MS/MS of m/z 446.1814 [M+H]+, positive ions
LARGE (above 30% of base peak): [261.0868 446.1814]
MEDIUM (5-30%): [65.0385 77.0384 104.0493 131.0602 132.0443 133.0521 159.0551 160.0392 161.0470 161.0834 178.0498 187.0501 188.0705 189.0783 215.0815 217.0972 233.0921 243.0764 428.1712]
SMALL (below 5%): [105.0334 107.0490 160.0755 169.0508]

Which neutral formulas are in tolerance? C18H32N5O2PS2 (+1.4 ppm), C24H23N5O4 (-2.0 ppm), C23H26F2N3O2P (+2.4 ppm); 91 CHNOPSFCl formulas within 5 ppm. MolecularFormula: C24H23N5O4. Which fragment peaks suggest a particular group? 77.0384 = phenyl. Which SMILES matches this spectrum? c1cc(OCC)ccc1-n1ccc(=O)c(C(=O)Nc2c(C)n(C)n(-c3ccccc3)c2=O)n1. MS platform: Orbitrap ID-X, MSn scans merged into one pseudo-MS2. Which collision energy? stepped or merged NCE 20/30/40/45/60.
